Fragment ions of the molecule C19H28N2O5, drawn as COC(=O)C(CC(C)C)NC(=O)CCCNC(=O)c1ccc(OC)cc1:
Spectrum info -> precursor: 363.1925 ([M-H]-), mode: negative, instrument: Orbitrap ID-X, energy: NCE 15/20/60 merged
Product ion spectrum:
41.9979 33
66.0343 2
123.0317 2
124.1121 3
150.0548 14
151.0387 5
179.1176 21
202.0858 18
204.1006 3
287.1744 47
331.1640 100
